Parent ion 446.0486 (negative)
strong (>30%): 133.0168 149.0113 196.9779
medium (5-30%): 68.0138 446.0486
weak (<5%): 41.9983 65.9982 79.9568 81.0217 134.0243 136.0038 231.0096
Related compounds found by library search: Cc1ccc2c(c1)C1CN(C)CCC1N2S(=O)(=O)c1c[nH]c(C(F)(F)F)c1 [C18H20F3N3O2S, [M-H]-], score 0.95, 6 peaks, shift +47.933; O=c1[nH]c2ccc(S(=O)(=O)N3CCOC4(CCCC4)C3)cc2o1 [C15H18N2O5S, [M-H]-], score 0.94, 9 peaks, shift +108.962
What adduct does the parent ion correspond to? [M-H]-
Provide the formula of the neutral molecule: C19H17N3O6S2
Translate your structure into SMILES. c1(N(Cc2ccc(OC)cc2OC)S(=O)(=O)c2ccc3[nH]c(=O)oc3c2)nccs1
Which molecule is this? N-(2,4-Dimethoxybenzyl)-2-oxo-N-(thiazol-2-yl)-2,3-dihydrobenzo[d]oxazole-6-sulfonamide
MS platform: Orbitrap ID-X
CE: stepped or merged NCE 20/30/60
